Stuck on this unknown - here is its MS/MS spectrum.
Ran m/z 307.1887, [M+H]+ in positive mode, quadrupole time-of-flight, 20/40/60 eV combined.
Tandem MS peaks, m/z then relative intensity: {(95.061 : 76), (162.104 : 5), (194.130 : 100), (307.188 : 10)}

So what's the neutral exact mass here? 306.1804. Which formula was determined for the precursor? C14H23N6O2+. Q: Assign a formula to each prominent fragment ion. 194.130 C10H16N3O+, 162.104 C9H12N3+, 95.061 C5H7N2+. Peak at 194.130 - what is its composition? C10H16N3O+. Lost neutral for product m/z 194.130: C4H7N3O. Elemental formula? C14H22N6O2. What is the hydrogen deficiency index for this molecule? 7. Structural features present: methoxy, tertiary amine, pyrrolidine, pyrazole. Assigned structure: CCn1c(C2CC(OC)CN2Cc2ccn(C)n2)n[nH]c1=O.
